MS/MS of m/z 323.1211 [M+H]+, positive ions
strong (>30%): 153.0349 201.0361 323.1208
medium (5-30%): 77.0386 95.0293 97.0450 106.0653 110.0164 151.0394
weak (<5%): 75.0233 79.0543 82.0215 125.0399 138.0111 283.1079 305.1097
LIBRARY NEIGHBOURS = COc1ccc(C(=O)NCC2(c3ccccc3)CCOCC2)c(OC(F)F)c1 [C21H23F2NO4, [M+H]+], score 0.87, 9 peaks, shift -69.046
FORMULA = C16H16F2N2O3
PRECURSOR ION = C16H17F2N2O3+
GROUPS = amide, methoxy, benzene ring, pyridine
SMILES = COc1ccc(C(=O)NCc2cccc(C)n2)c(OC(F)F)c1
INSTRUMENT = Bruker timsTOF Pro 2
COLLISION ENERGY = 20/40/60 eV combined
CCS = 171.7
